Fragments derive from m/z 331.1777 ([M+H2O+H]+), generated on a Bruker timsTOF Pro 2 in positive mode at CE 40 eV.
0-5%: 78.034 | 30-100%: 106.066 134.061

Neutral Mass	312.1586
Candidate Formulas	C8H22FN8O2P (+3.6 ppm), C17H20N4O2 (+3.9 ppm), C14H26F2O3S (+8.9 ppm); 30 CHNOPSFCl formulas within 10 ppm
Formula	C17H20N4O2
Fragments	134.061 C8H8NO+; 106.066 C7H8N+; 78.034 C5H4N+
Groups	amide, lactam, benzene ring, imidazole
Smiles	O=C(CCC1Cc2ccccc2NC1=O)NCCc1ncc[nH]1
